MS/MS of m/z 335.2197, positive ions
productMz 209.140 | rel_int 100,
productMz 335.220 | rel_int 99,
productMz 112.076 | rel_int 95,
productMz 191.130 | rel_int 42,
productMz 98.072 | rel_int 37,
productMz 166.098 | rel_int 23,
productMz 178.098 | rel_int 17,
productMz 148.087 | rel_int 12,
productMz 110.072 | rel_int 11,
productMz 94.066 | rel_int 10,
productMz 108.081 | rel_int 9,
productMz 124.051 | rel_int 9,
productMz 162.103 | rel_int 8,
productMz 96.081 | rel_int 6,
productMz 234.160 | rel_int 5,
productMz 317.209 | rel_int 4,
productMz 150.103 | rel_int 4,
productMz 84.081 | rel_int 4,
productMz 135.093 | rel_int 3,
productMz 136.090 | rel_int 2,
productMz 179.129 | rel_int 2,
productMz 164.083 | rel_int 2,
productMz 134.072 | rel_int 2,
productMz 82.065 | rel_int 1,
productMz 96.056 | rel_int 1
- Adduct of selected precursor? [M+H]+
- Which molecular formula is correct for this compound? C16H26N6O2
- Compound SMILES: C1CCN(Cc2nc(CC(C)C)no2)CC1(O)Cc1nncn1C
- Which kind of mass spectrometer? Bruker timsTOF Pro 2
- Collision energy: stepped 20/40/60 eV
- CCS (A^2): 178.2
